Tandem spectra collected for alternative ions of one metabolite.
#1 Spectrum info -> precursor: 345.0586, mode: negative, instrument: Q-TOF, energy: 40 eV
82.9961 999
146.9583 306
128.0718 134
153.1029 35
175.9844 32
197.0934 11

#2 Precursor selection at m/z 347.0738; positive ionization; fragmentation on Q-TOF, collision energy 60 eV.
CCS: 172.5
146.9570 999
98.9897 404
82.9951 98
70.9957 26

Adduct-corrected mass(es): 346.0659 from 345.0586 as [M-H]-; 346.0665 from 347.0738 as [M+H]+.
What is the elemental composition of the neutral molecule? C13H18N2O5S2
Give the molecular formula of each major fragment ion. from the [M-H]- precursor, 175.9844 C5H6NO2S2-; 153.1029 C8H13N2O-; 146.9583 C4H3O2S2-; 128.0718 C6H10NO2-; 82.9961 C4H3S-
Which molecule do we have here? 1-[2-(N-methylthiophene-2-sulfonamido)acetamido]cyclopentane-1-carboxylic acid
What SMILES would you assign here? CN(CC(=O)NC1(C(=O)O)CCCC1)S(=O)(=O)c1cccs1
